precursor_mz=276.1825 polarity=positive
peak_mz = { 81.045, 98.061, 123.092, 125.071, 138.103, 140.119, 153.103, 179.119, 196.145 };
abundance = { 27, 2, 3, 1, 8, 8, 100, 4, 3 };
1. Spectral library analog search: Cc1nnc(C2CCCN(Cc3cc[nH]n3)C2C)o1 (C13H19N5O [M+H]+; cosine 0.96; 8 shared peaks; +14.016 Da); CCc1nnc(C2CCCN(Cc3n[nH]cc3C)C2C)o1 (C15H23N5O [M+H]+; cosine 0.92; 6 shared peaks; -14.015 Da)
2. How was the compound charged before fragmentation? [M+H]+
3. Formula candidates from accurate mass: C11H22FN5O2 (-1.9 ppm), C14H21N5O (+2.2 ppm), C14H29NS2 (+3.9 ppm), C13H26ClN3O (-4.4 ppm); 7 CHNOPSFCl formulas within 10 ppm
4. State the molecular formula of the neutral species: C14H21N5O
5. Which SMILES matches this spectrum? CCc1nnc(C2CCCN(Cc3ccn[nH]3)C2C)o1
6. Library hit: (2S,3S)-3-(5-ethyl-1,3,4-oxadiazol-2-yl)-2-methyl-1-[(1H-pyrazol-5-yl)methyl]piperidine
7. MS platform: Bruker timsTOF Pro 2
8. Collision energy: 40 eV
9. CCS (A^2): 164.2
